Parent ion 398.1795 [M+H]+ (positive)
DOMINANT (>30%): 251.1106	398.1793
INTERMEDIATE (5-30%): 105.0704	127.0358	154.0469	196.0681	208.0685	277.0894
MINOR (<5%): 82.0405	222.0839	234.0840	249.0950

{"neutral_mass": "397.1714", "candidate_formulas": "C10H26F3N7O4S (+0.8 ppm), C21H21F2N5O (+2.0 ppm), C12H28Cl2F3N7 (-3.3 ppm), C12H25ClFN9O3 (-7.7 ppm); 92 CHNOPSFCl formulas within 10 ppm", "formula": "C21H21F2N5O", "fragments": "277.0894 C13H11F2N4O+, 251.1106 C12H13F2N4+, 208.0685 C10H8F2N3+, 196.0681 C9H8F2N3+, 127.0358 C7H5F2+", "groups": "urea, benzene ring, aryl fluoride", "smiles": "n1nc2n(c1Cc1cccc(F)c1F)CCN(C(=O)NCCc1ccccc1)C2", "instrument": "Bruker timsTOF Pro 2", "collision_energy": "20/40/60 eV combined", "ccs": "187.8"}
